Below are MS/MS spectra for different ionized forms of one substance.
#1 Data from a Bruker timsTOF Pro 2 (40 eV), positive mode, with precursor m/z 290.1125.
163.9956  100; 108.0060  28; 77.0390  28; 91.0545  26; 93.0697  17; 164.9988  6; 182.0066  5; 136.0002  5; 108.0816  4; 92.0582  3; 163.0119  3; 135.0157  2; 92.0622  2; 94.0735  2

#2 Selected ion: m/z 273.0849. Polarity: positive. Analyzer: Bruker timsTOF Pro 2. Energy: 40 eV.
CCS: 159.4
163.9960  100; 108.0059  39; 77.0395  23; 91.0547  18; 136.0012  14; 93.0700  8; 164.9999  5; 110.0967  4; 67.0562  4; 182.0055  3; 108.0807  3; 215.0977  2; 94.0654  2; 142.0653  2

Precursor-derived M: 289.1052 from 290.1125 as [M+H]+; 289.1042 from 273.0849 as [M+H-NH3]+.
{"formula": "C12H14F3N3O2", "fragments": "from the [M+H-NH3]+ precursor, 163.9960 C5HF3NO2+, 136.0012 C4HF3NO+, 108.0059 C3HF3N+, 93.0700 C7H9+, 91.0547 C7H7+", "smiles": "NC1CC(NC(=O)c2coc(C(F)(F)F)n2)C12CCC2", "name": "N-{3-aminospiro[3.3]heptan-1-yl}-2-(trifluoromethyl)-1,3-oxazole-4-carboxamide"}
